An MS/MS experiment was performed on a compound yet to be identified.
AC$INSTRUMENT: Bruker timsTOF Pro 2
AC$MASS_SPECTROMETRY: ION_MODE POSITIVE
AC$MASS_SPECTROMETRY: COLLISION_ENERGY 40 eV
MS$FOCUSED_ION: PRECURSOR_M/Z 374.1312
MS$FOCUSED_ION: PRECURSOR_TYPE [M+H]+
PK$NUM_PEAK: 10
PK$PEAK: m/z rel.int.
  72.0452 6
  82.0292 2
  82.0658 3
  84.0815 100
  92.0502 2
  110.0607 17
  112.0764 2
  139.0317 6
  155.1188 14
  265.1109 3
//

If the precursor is [M+H]+, then M = 374.1312 - 1.0073 = 373.1239 Da.
Formula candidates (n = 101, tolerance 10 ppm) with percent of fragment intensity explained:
C19H17F2N3O3 +0.3 ppm, 100%
C14H23N5O3S2 -0.8 ppm, 100%
C9H15F4N9O3 +1.4 ppm, 100%
C16H18F3N3O4 -2.7 ppm, 100%
C16H24ClN3O3S +3.3 ppm, 100%
Tied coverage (C16H24ClN3O3S / C19H17F2N3O3). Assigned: C16H24ClN3O3S | +3.3 ppm | RDBE 6
Consistent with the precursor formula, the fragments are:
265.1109 C14H18ClN2O+, loss of C2H7NO2S
155.1188 C8H15N2O+, loss of C8H10ClNO2S
110.0607 C6H8NO+, loss of C10H17ClN2O2S
84.0815 C5H10N+, loss of C11H15ClN2O3S; tetrahydropyridinium (piperidine type)
72.0452 C3H6NO+, loss of C13H19ClN2O2S
Here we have N-[2-(3-chlorophenyl)ethyl]-3-(dimethylsulfamoyl)piperidine-1-carboxamide, C16H24ClN3O3S, whose SMILES is CN(C)S(=O)(=O)C1CCCN(C(=O)NCCc2cccc(Cl)c2)C1.
Because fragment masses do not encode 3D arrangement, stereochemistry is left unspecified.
